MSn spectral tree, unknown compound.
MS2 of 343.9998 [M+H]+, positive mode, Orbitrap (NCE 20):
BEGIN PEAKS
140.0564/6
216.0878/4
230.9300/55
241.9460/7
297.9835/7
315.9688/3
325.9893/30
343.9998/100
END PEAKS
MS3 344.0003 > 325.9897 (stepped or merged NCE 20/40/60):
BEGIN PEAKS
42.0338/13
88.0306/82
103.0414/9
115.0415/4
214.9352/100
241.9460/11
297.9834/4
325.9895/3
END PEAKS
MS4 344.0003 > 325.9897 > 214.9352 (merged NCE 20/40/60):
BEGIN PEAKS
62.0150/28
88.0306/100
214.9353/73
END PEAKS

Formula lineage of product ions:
C10H11IN5O+ -(H2O)-> C10H9IN5+ -(C3H5N5)-> C7H4I+
Formula: C10H10IN5O
Structure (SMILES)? CCn1nnc(NC(=O)c2ccccc2I)n1
